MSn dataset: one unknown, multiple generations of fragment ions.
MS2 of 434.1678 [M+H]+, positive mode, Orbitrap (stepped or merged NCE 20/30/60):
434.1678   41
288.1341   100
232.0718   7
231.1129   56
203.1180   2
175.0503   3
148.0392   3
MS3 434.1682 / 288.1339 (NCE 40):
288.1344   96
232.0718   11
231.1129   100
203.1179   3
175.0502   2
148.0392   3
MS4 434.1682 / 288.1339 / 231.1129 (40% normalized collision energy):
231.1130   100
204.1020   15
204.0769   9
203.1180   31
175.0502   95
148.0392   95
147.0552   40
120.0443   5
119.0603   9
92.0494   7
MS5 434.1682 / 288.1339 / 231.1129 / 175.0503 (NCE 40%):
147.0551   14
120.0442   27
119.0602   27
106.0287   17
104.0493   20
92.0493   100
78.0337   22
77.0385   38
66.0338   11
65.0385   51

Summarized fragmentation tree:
C22H23F3N3O3+, minus C7H5F3 gives C15H18N3O3+, minus C2H3NO gives C13H15N2O2+, minus C4H8 gives C9H7N2O2+
1. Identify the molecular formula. C22H22F3N3O3
2. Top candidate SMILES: Cn1c2c(c(=O)n(C)c1=O)C(c1ccc(C(F)(F)F)cc1)C1=C(CC(C)(C)CC1=O)N2
